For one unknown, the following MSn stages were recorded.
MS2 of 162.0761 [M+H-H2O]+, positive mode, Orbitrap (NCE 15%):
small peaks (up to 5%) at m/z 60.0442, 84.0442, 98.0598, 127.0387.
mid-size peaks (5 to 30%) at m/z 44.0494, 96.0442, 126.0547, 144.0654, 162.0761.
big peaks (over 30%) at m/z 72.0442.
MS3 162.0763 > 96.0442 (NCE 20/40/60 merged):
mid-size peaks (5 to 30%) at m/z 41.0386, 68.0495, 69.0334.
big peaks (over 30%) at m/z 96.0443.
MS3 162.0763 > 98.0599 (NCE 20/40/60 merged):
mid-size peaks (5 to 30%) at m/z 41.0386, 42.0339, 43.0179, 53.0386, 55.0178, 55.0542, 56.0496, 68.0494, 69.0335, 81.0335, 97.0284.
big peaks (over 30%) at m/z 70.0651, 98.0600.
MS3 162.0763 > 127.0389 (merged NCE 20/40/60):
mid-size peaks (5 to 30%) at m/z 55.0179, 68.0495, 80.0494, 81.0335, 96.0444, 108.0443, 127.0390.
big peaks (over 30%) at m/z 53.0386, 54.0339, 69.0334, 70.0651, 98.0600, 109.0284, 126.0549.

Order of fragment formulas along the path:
C6H12NO4+ -(CH6O3)-> C5H6NO+
C6H12NO4+ -(CH4O3)-> C5H8NO+
C6H12NO4+ -(H5NO)-> C6H7O3+
Question: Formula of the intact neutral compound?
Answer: C6H13NO5
Question: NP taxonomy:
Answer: Carbohydrates; Aminosugars and aminoglycosides
Question: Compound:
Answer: D-Galactosamine
Question: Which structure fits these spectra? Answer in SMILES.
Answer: C1(N)C(O)OC(CO)C(O)C1O
